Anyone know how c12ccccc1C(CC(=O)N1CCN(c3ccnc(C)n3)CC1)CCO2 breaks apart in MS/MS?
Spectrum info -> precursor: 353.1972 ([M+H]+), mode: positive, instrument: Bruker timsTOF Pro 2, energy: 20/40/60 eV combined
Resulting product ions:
**SMALL PEAKS, 0-5%** 110.072 [C5H8N3+], 109.077 [C6H9N2+], 103.055 [C8H7+], 95.061 [C5H7N2+]
**MID-SIZE PEAKS, 5-30%** 179.130 [C9H15N4+], 177.114 [C9H13N4+], 136.088 [C7H10N3+], 133.065 [C9H9O+], 122.072 [C6H8N3+], 105.071 [C8H9+]
**BIG PEAKS, 30-100%** 353.199 [C20H25N4O2+]
